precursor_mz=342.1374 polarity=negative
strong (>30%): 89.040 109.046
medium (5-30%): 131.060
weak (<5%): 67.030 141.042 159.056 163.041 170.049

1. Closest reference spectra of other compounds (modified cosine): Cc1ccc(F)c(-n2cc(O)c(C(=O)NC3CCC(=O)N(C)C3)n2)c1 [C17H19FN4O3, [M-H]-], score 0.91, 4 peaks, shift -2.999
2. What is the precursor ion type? [M-H]-
3. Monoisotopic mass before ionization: 343.1445
4. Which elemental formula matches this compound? C17H18FN5O2
5. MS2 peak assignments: 109.046 C7H6F-; 89.040 C7H5-
6. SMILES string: C(CCNC(=O)c1nn(-c2cc(C)ccc2F)cc1O)n1ccnc1
7. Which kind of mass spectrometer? Bruker timsTOF Pro 2
8. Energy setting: 60 eV
9. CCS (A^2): 189.4
